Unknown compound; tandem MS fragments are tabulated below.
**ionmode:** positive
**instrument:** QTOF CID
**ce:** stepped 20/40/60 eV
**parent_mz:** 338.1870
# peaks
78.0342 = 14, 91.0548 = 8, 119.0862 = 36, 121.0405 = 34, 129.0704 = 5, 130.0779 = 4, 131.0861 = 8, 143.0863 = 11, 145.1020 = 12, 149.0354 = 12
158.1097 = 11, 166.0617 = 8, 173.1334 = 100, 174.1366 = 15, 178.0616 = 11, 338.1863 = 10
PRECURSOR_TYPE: [M+H]+. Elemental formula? C20H23N3O2. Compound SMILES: O=C(N)c1ccc(C(=O)N2CCCCC2c2cccc(C)c2C)nc1. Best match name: 6-[2-(2,3-dimethylphenyl)piperidine-1-carbonyl]pyridine-3-carboxamide.
